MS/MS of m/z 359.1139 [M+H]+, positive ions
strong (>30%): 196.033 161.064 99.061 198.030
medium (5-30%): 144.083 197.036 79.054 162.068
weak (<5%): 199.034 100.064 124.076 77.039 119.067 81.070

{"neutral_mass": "358.1060", "candidate_formulas": "C14H28Cl2N2S2 (-1.3 ppm), C17H18ClF3N2O (+1.8 ppm), C17H20F2O4S (+4.4 ppm), C8H11F5N10O (+8.0 ppm); 106 CHNOPSFCl formulas within 10 ppm", "formula": "C17H18ClF3N2O", "fragments": "161.064 C7H9F2NO+, 144.083 C7H11FNO+, 124.076 C7H10NO+, 99.061 C6H8F+, 79.054 C6H7+", "diagnostic_ions": "77.039 = phenyl", "rdbe": "8", "smiles": "O=C(NCCc1c[nH]c2cc(F)c(Cl)cc12)C1CCCC(F)(F)C1", "instrument": "Bruker timsTOF Pro 2", "collision_energy": "40 eV", "ccs": "175.1"}
